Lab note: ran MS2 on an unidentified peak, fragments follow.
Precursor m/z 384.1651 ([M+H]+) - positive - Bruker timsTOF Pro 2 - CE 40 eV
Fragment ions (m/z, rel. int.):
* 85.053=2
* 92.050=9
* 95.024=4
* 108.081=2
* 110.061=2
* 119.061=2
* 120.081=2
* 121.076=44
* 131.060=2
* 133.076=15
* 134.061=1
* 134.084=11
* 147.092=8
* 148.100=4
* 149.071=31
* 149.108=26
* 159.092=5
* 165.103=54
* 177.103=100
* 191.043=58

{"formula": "C17H20F3N5O2", "smiles": "n1cccc(CNC(=O)c2cnn(CCC(F)(F)F)c2)c1N1CCOCC1"}
